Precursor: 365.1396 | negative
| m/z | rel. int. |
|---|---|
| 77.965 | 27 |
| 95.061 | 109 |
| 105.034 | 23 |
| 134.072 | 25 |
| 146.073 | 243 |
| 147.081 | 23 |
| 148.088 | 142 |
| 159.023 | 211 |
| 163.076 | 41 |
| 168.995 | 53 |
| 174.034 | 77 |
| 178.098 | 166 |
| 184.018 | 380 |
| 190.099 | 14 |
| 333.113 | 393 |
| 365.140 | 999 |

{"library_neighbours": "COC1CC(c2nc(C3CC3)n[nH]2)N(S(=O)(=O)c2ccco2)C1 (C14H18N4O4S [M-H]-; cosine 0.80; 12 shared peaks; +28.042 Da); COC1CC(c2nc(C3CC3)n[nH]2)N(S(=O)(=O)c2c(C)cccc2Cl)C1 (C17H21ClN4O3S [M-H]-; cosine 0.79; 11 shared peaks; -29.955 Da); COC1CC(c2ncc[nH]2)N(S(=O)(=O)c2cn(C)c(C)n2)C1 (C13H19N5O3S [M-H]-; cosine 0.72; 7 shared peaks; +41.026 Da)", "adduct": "[M-H]-", "neutral_mass": "366.1474", "candidate_formulas": "C13H24F2N6S2 (-0.9 ppm), C15H22N6O3S (-1.5 ppm), C13H21F3N6OS (+5.2 ppm), C10H17F3N10O2 (-5.3 ppm), C18H18N6O3 (+7.8 ppm); 90 CHNOPSFCl formulas within 10 ppm", "formula": "C15H22N6O3S", "fragments": "333.113 C14H17N6O2S-, 184.018 C6H6N3O2S-, 178.098 C9H12N3O-, 174.034 C5H8N3O2S-, 159.023 C5H7N2O2S-, 148.088 C8H10N3-, 146.073 C8H8N3-, 95.061 C5H7N2-", "groups": "methoxy; sulfonamide; pyrrolidine; pyrazole", "smiles": "COC1CC(c2nc(C3CC3)n[nH]2)N(S(=O)(=O)c2cnn(C)c2C)C1", "instrument": "Bruker timsTOF Pro 2", "collision_energy": "20/40/60 eV combined", "ccs": "188.1"}
